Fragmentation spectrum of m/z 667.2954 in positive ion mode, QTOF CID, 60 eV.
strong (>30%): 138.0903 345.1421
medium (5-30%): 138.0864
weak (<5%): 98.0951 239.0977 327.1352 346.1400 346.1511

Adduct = [2M+Na]+
Formula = C16H22N2O5
Precursor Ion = C32H44N4NaO10+
Fragments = 345.1421 C16H22N2NaO5+, 138.0903 C8H12NO+, 98.0951 C6H12N+
Smiles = COC(=O)c1ccc(NC(=O)N(C)C2(CO)CCC2)c(OC)c1
